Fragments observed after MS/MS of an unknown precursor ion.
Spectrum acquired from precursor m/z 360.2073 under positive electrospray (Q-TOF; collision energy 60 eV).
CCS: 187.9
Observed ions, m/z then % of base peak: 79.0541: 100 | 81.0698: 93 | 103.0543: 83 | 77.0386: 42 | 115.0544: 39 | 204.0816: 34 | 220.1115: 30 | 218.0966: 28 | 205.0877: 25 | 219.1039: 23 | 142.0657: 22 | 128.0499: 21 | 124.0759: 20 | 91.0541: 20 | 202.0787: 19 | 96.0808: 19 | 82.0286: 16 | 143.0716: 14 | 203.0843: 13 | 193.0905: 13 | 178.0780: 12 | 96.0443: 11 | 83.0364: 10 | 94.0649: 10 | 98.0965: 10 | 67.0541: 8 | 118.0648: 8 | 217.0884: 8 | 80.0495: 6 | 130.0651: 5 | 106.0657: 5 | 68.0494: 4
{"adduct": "[M+H]+", "precursor_ion": "C23H26N3O+", "formula": "C23H25N3O", "name": "N-[2-(1H-indol-3-yl)-2-phenylethyl]-5-azaspiro[2.4]heptane-5-carboxamide", "smiles": "O=C(NCC(c1ccccc1)c1c[nH]c2ccccc12)N1CCC2(CC2)C1"}
